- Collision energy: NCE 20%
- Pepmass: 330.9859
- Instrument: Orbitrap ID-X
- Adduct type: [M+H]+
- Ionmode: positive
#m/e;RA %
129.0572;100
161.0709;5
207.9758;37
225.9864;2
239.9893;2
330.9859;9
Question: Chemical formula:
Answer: C10H11BrN4O2S
Question: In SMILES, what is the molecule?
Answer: CS(=O)(=O)NCc1cn(-c2ccccc2Br)nn1
